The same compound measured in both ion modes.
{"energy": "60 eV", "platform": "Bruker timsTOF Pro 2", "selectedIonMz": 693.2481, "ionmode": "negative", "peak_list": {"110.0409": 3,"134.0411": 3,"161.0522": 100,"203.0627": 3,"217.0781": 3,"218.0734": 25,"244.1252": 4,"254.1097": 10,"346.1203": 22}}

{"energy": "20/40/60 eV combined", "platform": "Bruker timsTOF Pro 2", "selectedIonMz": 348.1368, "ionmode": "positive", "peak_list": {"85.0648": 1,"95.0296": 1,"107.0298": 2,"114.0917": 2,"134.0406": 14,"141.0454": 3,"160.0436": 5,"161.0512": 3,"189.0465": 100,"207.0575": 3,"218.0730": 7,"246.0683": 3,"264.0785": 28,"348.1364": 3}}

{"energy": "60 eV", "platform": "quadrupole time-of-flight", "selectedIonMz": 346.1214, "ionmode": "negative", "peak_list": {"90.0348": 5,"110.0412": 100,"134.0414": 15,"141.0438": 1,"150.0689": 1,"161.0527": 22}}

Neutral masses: 347.1277 from 693.2481 as [2M-H]-; 347.1295 from 348.1368 as [M+H]+; 347.1287 from 346.1214 as [M-H]-.
FORMULA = C17H18FN3O4
FRAGMENTS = from the [M+H]+ precursor, 264.0785 C12H11FN3O3+, 218.0730 C11H9FN3O+, 189.0465 C10H6FN2O+, 161.0512 C9H6FN2+, 160.0436 C9H5FN2+
SMILES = O=C(O)CN(C(=O)c1ccn(-c2ccc(F)cc2)n1)C1CCOCC1
